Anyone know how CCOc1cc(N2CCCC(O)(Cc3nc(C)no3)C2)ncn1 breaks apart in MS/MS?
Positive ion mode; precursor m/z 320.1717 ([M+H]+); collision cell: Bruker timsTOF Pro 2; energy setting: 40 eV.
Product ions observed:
peaks = [(96.0811,0.11),(111.0922,0.03),(122.0602,0.03),(124.0510,0.09),(149.0717,0.03),(150.0634,0.03),(163.0875,0.03),(164.0831,0.04),(176.0821,0.03),(177.0711,0.05),(178.0978,0.03),(188.0828,0.05),(190.0981,0.74),(194.0931,1.00),(205.1088,0.17),(216.0777,0.03),(218.0931,0.03),(218.1296,0.09),(222.1246,0.23),(274.1298,0.04)]
CCS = 173.2
